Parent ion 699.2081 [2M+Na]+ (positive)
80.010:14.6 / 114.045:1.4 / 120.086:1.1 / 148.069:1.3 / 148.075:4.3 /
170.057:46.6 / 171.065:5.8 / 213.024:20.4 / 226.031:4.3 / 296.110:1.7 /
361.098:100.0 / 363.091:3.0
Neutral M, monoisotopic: 338.1089
Anyone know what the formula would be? C19H18N2O2S
Exercise: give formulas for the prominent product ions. 361.098 C19H18N2NaO2S+, 170.057 C9H9NNaO+, 80.010 C2H3NNaO+
What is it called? N-methyl-2-[4-(4-methylphenyl)-2-oxo-2,3-dihydro-1,3-thiazol-3-yl]-N-phenylacetamide
Give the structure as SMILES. Cc1ccc(-c2csc(=O)n2CC(=O)N(C)c2ccccc2)cc1
MS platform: Bruker timsTOF Pro 2
Which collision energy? 60 eV
CCS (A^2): 257.7
